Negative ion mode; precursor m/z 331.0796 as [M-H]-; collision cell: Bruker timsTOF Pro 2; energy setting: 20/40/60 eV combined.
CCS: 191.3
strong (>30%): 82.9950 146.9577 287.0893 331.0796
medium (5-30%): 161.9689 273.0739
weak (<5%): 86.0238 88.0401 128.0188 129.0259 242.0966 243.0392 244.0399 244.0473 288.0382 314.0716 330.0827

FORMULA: C13H20N2O4S2
SMILES: CN(CC(=O)O)C1CCCN(S(=O)(=O)c2cccs2)CC1
